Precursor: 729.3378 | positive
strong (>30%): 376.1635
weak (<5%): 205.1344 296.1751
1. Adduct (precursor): [2M+Na]+
2. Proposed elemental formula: C20H23N3O3
3. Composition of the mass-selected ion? C40H46N6NaO6+
4. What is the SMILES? Cn1nc(C(=O)N(Cc2ccc3c(c2)CCO3)C2CCCC2)ccc1=O
5. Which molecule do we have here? N-cyclopentyl-N-[(2,3-dihydro-1-benzofuran-5-yl)methyl]-1-methyl-6-oxo-1,6-dihydropyridazine-3-carboxamide
6. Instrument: Bruker timsTOF Pro 2
7. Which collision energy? 40 eV
8. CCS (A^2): 267.3
